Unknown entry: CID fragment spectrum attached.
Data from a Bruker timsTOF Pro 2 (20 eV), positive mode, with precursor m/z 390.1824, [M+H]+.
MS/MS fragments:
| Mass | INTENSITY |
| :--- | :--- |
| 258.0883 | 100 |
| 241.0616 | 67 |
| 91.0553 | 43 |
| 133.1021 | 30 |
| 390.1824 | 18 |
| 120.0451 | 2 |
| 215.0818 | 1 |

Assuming [M+H]+, what neutral mass results? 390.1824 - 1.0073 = 389.1751 Da.
At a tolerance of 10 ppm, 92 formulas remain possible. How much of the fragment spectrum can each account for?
C20H24FN3O4 +0.1 ppm, 100%
C17H29Cl2N5O +0.5 ppm, 100%
C13H21F6N7 -2.9 ppm, 100%
C23H23N3O3 +3.0 ppm, 100%
Fragment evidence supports C23H23N3O3 and C13H21F6N7 equally; accepted formula C23H23N3O3 at +3.0 ppm with RDBE 14.
Product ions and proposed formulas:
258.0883 C13H12N3O3+, loss of C10H12
241.0616 C13H9N2O3+, loss of C10H15N
133.1021 C10H13+, loss of C13H11N3O3
91.0553 C7H7+, loss of C16H17N3O3; benzyl/tropylium
Fragment-to-structure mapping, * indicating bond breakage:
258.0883 *NC(=O)c1ccc(NC(=O)c2ccc(=O)[nH]c2)cc1
241.0616 *C(=O)c1ccc(NC(=O)c2ccc(=O)[nH]c2)cc1
133.1021 *C(CCC)c1ccccc1
91.0553 *C(*)c1ccccc1
Record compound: 6-oxo-N-{4-[(1-phenylbutyl)carbamoyl]phenyl}-1,6-dihydropyridine-3-carboxamide [C23H23N3O3] CCCC(NC(=O)c1ccc(NC(=O)c2ccc(=O)[nH]c2)cc1)c1ccccc1
